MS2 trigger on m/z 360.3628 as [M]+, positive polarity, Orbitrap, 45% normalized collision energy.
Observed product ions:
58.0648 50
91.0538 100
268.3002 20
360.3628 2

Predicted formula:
C25H46N+
Parent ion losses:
C7H8 (toluene) to 268.3002
Are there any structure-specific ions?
91.0538 = benzyl/tropylium, 58.0648 = dimethyliminium
Give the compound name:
Cetalkonium
Structure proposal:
CCCCCCCCCCCCCCCC[N+](C)(C)Cc1ccccc1
